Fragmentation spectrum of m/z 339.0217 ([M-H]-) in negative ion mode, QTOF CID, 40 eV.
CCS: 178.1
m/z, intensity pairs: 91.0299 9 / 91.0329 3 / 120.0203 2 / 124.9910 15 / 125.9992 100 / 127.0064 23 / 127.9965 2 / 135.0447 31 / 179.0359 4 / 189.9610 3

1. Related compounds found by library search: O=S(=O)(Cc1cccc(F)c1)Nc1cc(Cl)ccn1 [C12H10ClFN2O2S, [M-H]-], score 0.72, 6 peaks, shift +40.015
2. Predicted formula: C14H13ClN2O4S
3. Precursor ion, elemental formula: C14H12ClN2O4S-
4. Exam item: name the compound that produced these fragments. methyl 4-{[(3-chloropyridin-2-yl)sulfamoyl]methyl}benzoate
5. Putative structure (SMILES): S(=O)(=O)(Cc1ccc(C(=O)OC)cc1)Nc1ncccc1Cl
